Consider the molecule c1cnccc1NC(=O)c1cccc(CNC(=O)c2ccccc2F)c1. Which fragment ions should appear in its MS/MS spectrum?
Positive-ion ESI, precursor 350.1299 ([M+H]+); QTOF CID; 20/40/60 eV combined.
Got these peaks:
95.0299	106
96.0452	288
107.0499	31
122.0409	29
123.0250	999
134.0407	29
152.0514	90
183.0609	30
211.0855	49
228.0820	42
256.0771	470
350.1308	994
Collision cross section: 186.7
